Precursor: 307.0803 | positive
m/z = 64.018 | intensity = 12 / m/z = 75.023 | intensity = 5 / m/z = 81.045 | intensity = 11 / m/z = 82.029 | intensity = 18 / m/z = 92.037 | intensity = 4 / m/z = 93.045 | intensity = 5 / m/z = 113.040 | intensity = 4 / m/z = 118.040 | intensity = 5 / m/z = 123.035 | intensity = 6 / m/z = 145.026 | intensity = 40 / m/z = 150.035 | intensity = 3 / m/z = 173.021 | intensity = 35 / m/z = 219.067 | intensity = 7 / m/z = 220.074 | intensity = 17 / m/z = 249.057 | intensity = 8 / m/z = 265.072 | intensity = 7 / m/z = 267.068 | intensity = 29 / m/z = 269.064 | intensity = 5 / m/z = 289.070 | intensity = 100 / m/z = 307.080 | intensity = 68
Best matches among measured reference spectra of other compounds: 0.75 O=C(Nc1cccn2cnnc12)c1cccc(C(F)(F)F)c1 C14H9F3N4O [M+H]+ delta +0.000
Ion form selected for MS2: [M+H]+
Formula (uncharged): C14H9F3N4O
Product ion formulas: 289.070 C14H8F3N4+, 267.068 C14H8FN4O+, 249.057 C14H6FN4+, 220.074 C13H8N4+, 219.067 C13H7N4+, 173.021 C8H4F3O+, 145.026 C7H4F3+, 75.023 C6H3+
Enter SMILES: O=C(Nc1cccn2ncnc12)c1ccccc1C(F)(F)F
Name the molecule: N-{[1,2,4]TRIAZOLO[1,5-A]PYRIDIN-8-YL}-2-(TRIFLUOROMETHYL)BENZAMIDE
Instrument: Orbitrap ID-X, MSn scans merged into one pseudo-MS2
Which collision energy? merged NCE 20/30/40/60
